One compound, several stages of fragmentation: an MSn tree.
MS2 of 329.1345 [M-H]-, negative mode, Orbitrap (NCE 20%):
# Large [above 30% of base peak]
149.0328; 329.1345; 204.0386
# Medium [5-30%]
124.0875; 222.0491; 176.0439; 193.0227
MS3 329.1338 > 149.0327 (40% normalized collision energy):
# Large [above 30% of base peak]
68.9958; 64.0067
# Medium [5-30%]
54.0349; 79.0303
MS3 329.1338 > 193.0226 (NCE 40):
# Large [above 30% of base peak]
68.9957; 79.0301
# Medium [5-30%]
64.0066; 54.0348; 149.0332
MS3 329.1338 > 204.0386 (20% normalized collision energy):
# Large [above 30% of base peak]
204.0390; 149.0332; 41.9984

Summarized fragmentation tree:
C13H16F3N6O- -(C8H12N4O)-> C5H4F3N2-
C13H16F3N6O- -(C6H11N3)-> C7H5F3N3O-
MolecularFormula: C13H17F3N6O
Compound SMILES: CCc1nn(C)cc1NC(=O)NCc1cc(C(F)(F)F)nn1C
Q: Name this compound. 3-(3-ethyl-1-methyl-1H-pyrazol-4-yl)-1-{[1-methyl-3-(trifluoromethyl)-1H-pyrazol-5-yl]methyl}urea
